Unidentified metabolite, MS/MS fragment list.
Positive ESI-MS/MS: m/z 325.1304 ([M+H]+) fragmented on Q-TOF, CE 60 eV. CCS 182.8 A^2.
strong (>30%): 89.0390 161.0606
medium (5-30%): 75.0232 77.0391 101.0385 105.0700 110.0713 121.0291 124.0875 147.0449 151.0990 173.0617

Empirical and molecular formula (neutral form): C17H16N4O3. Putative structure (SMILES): CCc1nnc2n1CCN(C(=O)c1cc(=O)c3ccccc3o1)C2.
